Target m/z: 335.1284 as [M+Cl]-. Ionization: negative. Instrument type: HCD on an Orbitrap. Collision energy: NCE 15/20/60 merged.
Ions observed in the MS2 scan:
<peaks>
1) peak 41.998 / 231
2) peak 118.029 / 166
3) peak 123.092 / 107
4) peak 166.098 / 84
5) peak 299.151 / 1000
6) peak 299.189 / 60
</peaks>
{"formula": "C16H20N4O2", "groups": "amide, methoxy, benzene ring, pyrazole", "smiles": "COc1ccc(C=NNC(=O)c2cc(C(C)(C)C)[nH]n2)cc1"}
